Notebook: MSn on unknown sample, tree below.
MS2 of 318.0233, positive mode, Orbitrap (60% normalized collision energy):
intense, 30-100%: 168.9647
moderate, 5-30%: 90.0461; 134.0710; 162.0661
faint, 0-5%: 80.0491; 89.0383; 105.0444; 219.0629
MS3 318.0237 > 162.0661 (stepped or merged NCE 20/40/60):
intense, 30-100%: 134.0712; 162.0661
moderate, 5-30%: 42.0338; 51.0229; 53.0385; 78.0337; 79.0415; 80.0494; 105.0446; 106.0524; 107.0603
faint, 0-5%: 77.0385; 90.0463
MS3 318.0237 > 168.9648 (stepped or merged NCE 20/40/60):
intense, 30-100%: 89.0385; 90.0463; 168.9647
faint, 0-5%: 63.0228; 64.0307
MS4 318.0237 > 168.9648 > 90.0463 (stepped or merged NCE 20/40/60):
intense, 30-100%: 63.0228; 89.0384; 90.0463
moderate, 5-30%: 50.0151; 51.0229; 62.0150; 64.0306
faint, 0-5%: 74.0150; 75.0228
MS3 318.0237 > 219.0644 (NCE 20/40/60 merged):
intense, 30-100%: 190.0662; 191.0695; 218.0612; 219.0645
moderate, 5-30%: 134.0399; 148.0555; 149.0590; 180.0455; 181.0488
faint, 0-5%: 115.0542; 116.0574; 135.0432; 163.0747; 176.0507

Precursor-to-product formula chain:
C14H13BrN3O+ -(C6H5Br)-> C8H8N3O+
C14H13BrN3O+ -(C7H7N3O)-> C7H6Br+ -(Br)-> C7H6+
1. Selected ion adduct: [M+H]+
2. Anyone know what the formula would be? C14H12BrN3O
3. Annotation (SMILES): o1cccc1-c1cc(NCc2ccc(Br)cc2)n[nH]1
4. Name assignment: N-(4-bromobenzyl)-N-[3-(2-furyl)-1H-pyrazol-5-yl]amine
